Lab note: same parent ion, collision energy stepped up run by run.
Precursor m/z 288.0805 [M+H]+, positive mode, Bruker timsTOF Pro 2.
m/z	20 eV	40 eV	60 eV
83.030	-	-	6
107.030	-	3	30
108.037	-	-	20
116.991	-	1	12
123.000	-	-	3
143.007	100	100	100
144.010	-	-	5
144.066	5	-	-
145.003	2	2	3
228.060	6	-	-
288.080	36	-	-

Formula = C13H15ClFNO3
Smiles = COC(=O)C1CN(Cc2ccc(Cl)cc2F)CCO1
